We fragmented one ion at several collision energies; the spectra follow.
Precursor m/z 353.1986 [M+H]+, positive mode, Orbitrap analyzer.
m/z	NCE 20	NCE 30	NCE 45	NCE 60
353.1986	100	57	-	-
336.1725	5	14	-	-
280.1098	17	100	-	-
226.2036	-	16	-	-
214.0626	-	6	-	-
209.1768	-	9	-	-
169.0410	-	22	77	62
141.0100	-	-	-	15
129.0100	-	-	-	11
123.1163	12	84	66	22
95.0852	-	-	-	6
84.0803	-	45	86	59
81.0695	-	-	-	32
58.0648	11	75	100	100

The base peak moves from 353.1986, C19H30ClN2O2+, at the lowest energy to 58.0648, C3H8N+, at the highest.
1. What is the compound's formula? C19H29ClN2O2
2. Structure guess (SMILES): CC1(C)CC(NC(=O)C(C)(C)Oc2ccc(Cl)cc2)CC(C)(C)N1
3. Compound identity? 2-(4-chlorophenoxy)-2-methyl-N-(2,2,6,6-tetramethylpiperidin-4-yl)propanamide
